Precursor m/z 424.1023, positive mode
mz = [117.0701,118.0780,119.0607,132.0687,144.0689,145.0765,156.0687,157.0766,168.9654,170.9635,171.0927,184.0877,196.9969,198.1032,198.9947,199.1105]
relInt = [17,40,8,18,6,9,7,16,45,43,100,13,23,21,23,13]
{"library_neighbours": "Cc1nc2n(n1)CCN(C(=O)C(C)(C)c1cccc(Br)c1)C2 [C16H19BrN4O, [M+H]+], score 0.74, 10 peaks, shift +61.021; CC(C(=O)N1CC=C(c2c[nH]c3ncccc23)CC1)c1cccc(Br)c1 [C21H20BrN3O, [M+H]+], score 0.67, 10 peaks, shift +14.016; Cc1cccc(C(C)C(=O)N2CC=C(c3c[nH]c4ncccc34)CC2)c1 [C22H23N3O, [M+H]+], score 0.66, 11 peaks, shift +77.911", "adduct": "[M+H]+", "formula": "C22H22BrN3O", "smiles": "CC(C)(C(=O)N1CC=C(c2ccnc3[nH]ccc23)CC1)c1cccc(Br)c1", "instrument": "Bruker timsTOF Pro 2", "collision_energy": "60 eV", "ccs": "194.2"}
